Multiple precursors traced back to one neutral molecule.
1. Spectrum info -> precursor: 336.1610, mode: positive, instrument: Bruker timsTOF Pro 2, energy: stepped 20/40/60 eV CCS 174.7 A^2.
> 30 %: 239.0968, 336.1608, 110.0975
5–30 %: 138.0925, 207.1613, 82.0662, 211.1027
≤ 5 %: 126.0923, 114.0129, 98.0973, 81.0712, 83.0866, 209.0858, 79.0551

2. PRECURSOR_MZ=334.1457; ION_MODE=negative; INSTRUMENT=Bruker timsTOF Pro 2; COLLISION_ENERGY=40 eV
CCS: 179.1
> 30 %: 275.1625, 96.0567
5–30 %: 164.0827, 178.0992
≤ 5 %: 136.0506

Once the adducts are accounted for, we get 335.1537 from 336.1610 as [M+H]+, 335.1530 from 334.1457 as [M-H]-.
Question: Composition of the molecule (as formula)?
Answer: C14H21N7OS
Question: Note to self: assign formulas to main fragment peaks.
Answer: from the [M-H]- precursor, 178.0992 C9H12N3O-, 164.0827 C8H10N3O-, 96.0567 C4H6N3-
Question: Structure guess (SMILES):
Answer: C1CCC(Cn2nc(C)nc2C)N(CC(=O)Nc2nncs2)C1
